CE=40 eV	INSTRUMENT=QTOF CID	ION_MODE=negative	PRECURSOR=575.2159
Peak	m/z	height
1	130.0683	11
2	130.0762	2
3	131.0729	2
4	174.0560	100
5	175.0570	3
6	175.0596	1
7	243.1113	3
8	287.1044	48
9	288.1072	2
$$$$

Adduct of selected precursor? [2M-H]-. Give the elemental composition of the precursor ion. C30H31N4O8-. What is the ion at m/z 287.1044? C15H15N2O4-. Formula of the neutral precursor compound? C15H16N2O4. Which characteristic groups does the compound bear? carboxylic acid; amide; benzene ring; indole; morpholine. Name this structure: 4-(1-methyl-1H-indole-3-carbonyl)morpholine-3-carboxylic acid. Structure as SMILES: C1CN(C(=O)c2cn(C)c3ccccc23)C(C(=O)O)CO1.
